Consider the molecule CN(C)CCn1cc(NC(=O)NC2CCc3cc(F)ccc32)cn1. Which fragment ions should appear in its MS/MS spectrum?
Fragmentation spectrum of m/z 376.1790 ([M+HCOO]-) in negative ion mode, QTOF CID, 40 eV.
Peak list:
msms = [(81.034, 16), (95.031, 20), (108.020, 10), (133.045, 16), (133.051, 3), (148.056, 100), (150.072, 4), (153.115, 60), (176.053, 3)]
